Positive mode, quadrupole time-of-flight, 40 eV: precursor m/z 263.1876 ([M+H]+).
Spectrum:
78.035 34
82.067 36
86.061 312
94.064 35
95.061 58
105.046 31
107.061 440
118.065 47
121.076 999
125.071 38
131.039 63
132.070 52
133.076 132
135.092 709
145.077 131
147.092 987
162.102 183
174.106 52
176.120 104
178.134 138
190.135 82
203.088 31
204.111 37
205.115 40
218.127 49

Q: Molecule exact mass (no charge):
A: 262.1794
Q: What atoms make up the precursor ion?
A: C14H23N4O+
Q: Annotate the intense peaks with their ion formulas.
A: 147.092 C9H11N2+, 135.092 C8H11N2+, 121.076 C7H9N2+
Q: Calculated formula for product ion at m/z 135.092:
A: C8H11N2+
Q: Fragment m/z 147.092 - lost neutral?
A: C5H12N2O
Q: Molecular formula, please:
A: C14H22N4O
Q: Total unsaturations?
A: 6
Q: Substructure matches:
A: amide, tertiary amine, aniline nitrogen, pyridine
Q: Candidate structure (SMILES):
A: CN(C)CC(=O)N1CCCN(c2ccccn2)CC1
